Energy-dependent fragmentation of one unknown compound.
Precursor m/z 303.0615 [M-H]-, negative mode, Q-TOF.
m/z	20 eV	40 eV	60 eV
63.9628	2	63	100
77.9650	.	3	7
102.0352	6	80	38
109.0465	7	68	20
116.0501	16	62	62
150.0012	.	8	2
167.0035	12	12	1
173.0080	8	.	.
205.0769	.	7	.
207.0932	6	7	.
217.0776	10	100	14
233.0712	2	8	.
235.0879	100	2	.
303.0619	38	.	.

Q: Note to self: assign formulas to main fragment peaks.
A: 167.0035 C7H5NO2S-, 116.0501 C8H6N-, 109.0465 C7H6F-, 102.0352 C7H4N-, 63.9628 O2S-
Q: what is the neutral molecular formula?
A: C15H13FN2O2S
Q: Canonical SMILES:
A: N#Cc1cccc(CNS(=O)(=O)Cc2ccccc2F)c1
